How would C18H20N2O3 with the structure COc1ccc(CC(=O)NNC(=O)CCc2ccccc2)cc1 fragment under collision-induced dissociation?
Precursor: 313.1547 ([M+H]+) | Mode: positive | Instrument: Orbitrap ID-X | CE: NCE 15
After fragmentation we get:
105.0695 5 C8H9+
121.0643 12 C8H9O+
165.1018 100 C9H13N2O+
181.0967 98 C9H13N2O2+
